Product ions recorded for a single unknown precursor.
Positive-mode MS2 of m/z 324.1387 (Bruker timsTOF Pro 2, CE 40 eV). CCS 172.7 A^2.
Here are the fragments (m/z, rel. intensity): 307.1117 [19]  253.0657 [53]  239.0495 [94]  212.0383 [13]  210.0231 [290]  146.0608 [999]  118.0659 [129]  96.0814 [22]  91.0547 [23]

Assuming [M+H]+, subtracting the adduct gives 324.1387 - 1.0073 = 323.1314 Da for the neutral.
41 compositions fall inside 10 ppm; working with C15H21N3O3S (+3.3 ppm; RDBE 7).
Explained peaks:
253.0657 C11H13N2O3S+, loss of C4H9N
239.0495 C10H11N2O3S+, loss of C5H11N
210.0231 C9H8NO3S+, loss of C6H14N2
146.0608 C9H8NO+, loss of C6H14N2O2S
118.0659 C8H8N+, loss of C7H14N2O3S
Fragments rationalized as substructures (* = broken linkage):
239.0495 *CN(*)S(=O)(=O)c1ccc2c(c1)C(=O)NCC2
210.0231 *S(=O)(=O)c1ccc2c(c1)C(=O)NCC2
146.0608 *c1ccc2c(c1)C(=O)NCC2
Output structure CC1CC(N)CCN1S(=O)(=O)c1ccc2c(c1)C(=O)NCC2, formula C15H21N3O3S.
